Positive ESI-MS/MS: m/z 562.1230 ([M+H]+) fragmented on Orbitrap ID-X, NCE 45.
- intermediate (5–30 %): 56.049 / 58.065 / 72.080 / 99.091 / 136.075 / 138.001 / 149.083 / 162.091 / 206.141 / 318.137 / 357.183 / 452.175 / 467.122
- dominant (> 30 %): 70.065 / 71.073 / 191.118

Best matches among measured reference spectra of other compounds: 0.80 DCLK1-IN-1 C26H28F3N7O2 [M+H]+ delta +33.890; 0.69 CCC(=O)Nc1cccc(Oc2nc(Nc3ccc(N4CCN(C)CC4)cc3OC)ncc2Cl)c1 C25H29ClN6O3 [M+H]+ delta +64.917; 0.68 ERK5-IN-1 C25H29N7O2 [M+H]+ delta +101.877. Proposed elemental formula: C23H28BrN7O3S. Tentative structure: CNS(=O)(=O)c1ccccc1Nc1nc(Nc2ccc(N3CCN(C)CC3)cc2OC)ncc1Br. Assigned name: ALK inhibitor 1.
